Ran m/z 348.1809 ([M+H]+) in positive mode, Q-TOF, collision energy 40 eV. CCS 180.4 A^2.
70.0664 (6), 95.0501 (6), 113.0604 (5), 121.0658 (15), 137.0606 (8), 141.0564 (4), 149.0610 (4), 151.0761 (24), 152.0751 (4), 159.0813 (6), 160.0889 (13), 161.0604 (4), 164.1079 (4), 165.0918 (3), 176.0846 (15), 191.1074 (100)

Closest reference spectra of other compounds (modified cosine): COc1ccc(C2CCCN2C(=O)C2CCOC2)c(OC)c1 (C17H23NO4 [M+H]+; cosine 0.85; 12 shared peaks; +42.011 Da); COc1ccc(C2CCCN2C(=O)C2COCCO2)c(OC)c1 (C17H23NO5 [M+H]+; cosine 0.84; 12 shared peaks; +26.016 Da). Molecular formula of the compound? C19H25NO5. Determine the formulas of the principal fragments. 191.1074 C12H15O2+, 176.0846 C11H12O2+, 160.0889 C11H12O+, 151.0761 C9H11O2+, 121.0658 C8H9O+. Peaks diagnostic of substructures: 70.0664 = pyrrolinium (proline/pyrrolidine immonium). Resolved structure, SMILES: COc1ccc(C2CCCN2C(=O)C2CCC(C(=O)O)C2)c(OC)c1.
